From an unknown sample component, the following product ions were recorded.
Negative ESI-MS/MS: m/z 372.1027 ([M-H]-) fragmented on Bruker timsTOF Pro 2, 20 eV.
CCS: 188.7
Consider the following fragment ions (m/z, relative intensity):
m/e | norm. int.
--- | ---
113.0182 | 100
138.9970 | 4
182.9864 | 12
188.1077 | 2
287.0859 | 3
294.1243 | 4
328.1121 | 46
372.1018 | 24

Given [M-H]-, one obtains M = 372.1027 + 1.0073 = 373.1100 Da.
Elemental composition C18H19N3O4S (+0.9 ppm, RDBE 11), picked from 112 formulas within 10 ppm.
Product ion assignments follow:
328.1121 C17H18N3O2S-, loss of carbon dioxide (CO2)
182.9864 C6H3N2O3S-, loss of C12H15NO
138.9970 C5H3N2OS-, loss of C13H15NO3
113.0182 C4H5N2S-, loss of C14H13NO4
The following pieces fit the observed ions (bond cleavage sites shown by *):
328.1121 *c1csc(CNC(=O)C2CCN(c3ccc(C)c(C)c3)C2=O)n1
182.9864 *C(=O)NCc1nc(C(=O)O)cs1
113.0182 *NCc1nc(*)cs1
Verdict: 2-({[1-(3,4-dimethylphenyl)-2-oxopyrrolidin-3-yl]formamido}methyl)-1,3-thiazole-4-carboxylic acid, formula C18H19N3O4S, SMILES Cc1ccc(N2CCC(C(=O)NCc3nc(C(=O)O)cs3)C2=O)cc1C.
